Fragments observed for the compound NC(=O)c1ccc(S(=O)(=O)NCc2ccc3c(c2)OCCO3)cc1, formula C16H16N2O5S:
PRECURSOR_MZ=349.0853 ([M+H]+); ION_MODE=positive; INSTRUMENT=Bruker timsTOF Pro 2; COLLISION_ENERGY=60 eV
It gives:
> 30 %:
103.018 [C7H3O+], 149.060 [C9H9O2+], 123.045 [C7H7O2+], 77.039 [C6H5+]
5–30 %:
75.023 [C6H3+], 105.034 [C7H5O+], 121.065 [C8H9O+], 131.050 [C9H7O+], 92.050 [C6H6N+], 120.045 [C7H6NO+], 93.071 [C7H9+], 91.054 [C7H7+]
≤ 5 %:
103.055 [C8H7+], 65.038 [C5H5+], 134.038, 91.057
CCS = 170.6
